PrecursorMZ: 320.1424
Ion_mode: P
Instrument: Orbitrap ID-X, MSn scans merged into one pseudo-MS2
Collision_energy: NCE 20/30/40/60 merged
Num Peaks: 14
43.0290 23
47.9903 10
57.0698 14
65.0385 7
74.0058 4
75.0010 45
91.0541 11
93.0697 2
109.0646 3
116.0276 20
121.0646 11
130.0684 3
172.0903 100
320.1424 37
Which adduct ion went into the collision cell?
[M+H]+
neutral_monoisotopic_mass:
319.1354
What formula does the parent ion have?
C16H22N3O2S+
Annotated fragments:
172.0903 C7H14N3S+, 121.0646 C8H9O+, 116.0276 C3H6N3S+, 91.0541 C7H7+, 65.0385 C5H5+, 57.0698 C4H9+
Formula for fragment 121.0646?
C8H9O+
How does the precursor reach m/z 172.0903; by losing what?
C9H8O2
Any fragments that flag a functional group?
91.0541 = benzyl/tropylium, 57.0698 = butyl cation
What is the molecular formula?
C16H21N3O2S
Total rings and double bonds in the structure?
8
functional_groups:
amide, methoxy, benzene ring
Top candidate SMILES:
COc1ccccc1CC(=O)Nc1nnc(CC(C)(C)C)s1
